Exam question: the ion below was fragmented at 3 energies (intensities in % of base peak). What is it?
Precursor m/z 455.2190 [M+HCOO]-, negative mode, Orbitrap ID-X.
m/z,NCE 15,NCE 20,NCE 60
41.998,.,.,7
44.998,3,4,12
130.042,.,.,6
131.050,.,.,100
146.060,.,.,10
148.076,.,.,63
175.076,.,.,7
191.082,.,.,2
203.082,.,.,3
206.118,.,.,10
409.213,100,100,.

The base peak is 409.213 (C24H29N2O4-) when the collision energy is low and 131.050 (C9H7O-) when it is high.
Question: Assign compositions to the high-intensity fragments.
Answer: 409.213 C24H29N2O4-; 148.076 C9H10NO-; 146.060 C9H8NO-; 131.050 C9H7O-
Question: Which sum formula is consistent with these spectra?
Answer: C24H30N2O4
Question: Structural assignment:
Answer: CCOc1ccc(C2(CNC(=O)NC3CCc4c(O)cccc43)CCOCC2)cc1
